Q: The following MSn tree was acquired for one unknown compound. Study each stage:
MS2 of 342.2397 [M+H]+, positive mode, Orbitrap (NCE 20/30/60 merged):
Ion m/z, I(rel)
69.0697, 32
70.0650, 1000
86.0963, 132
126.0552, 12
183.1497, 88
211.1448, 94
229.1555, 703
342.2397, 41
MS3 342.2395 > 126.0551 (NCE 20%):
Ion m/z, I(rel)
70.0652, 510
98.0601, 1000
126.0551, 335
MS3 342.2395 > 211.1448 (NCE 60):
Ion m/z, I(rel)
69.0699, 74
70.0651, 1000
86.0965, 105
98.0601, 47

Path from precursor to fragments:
C17H32N3O4+ -(C11H24N2O2)-> C6H8NO2+
C17H32N3O4+ -(C6H13NO2)-> C11H19N2O2+
1. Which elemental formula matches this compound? C17H31N3O4
2. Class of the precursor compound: Carboxylic acids and derivatives / Amino acids, peptides, and analogues
3. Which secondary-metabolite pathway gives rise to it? Amino acids and Peptides / Small peptides / Dipeptides
4. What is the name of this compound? diprotin A
5. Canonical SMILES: CCC(C)C(NC(=O)C1CCCN1C(=O)C(N)C(C)CC)C(=O)O
